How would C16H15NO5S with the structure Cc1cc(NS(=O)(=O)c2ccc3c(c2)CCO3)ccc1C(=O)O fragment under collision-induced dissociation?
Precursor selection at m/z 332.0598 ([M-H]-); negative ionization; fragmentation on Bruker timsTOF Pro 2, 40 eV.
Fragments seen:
M/Z,Int.,ion
105.0579,17,
106.0655,30,C7H8N-
119.0498,6,C8H7O-
169.0200,3,C7H7NO2S-
183.0115,3,C8H7O3S-
223.1001,7,
224.1078,10,
288.0704,100,C15H14NO3S-
332.0592,4,C16H14NO5S-
